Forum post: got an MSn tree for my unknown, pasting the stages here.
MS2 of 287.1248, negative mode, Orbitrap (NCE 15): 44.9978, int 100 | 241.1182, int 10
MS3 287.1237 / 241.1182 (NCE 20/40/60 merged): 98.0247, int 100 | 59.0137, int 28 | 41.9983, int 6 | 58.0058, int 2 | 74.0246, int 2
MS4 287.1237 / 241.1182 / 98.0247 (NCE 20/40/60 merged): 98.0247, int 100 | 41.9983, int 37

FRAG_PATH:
C12H19N2O6-, minus CH2O2 gives C11H17N2O4-, minus C7H13NO2 gives C4H4NO2-
Ionized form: [M+HCOO]-. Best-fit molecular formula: C11H18N2O4. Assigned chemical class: Organic acids and derivatives > Carboxylic acids and derivatives > Carboxylic acid derivatives. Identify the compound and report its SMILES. O=C(C)N(O)CCCCCN1C(=O)CCC1=O. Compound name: UNII-73HDP58ZFK.
